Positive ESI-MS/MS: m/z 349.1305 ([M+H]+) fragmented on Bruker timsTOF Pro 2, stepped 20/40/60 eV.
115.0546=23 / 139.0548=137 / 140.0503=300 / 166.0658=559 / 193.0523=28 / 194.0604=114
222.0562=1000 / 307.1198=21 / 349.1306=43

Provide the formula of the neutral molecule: C19H16N4O3
Determine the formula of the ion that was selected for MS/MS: C19H17N4O3+
Can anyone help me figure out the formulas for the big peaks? 222.0562 C14H8NO2+; 194.0604 C13H8NO+; 166.0658 C12H8N+; 139.0548 C11H7+
Total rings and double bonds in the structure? 14
Functional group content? amide, nitrile, benzene ring
What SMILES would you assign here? Cc1nc(CN(C)C(=O)c2cccc(Oc3ccc(C#N)cc3)c2)no1
